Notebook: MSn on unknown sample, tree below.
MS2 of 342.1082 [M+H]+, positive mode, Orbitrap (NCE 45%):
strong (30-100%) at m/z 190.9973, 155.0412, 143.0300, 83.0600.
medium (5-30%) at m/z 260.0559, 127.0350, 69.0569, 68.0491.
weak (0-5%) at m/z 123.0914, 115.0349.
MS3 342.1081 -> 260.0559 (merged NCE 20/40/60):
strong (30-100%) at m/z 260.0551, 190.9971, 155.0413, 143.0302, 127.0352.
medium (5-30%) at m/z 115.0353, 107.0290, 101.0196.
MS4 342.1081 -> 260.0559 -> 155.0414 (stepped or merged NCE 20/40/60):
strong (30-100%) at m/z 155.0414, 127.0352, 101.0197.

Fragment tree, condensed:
C15H18F2N3O2S+ -(C4H6N2)-> C11H12F2NO2S+
{"formula": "C15H17F2N3O2S", "smiles": "Cc1cnn(C2CCN(S(=O)(=O)c3cc(F)c(C)cc3F)C2)c1"}
